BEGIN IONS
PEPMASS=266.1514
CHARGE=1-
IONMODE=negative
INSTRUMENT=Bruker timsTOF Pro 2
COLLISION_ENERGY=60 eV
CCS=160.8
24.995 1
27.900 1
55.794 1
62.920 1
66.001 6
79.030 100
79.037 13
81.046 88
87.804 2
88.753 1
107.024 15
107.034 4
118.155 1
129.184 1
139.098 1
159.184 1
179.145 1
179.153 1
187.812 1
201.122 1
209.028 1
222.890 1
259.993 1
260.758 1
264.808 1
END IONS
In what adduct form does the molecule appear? [M-H]-
Based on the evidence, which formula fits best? C13H21N3O3
What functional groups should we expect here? amide, methoxy, morpholine, pyrazole
Deduced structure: COCC1CN(C(=O)Cc2ccn[nH]2)CC(C)(C)O1
